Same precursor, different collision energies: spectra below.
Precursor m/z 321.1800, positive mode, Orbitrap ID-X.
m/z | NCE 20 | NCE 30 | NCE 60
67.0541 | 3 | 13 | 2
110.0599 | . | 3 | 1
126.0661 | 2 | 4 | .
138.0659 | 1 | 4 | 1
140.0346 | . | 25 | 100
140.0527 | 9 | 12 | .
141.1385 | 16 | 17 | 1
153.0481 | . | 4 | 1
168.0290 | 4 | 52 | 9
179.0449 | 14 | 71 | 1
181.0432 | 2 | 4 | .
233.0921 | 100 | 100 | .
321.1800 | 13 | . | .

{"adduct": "[M+H]+", "formula": "C17H24N2O4", "smiles": "C1CC(OCCC(C)C)CCN1C(=O)c1ccc(C(=O)O)cn1"}
